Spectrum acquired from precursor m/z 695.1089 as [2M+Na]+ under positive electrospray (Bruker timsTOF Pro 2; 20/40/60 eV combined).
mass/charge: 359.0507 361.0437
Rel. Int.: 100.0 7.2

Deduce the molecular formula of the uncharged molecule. C15H16N2O3S2
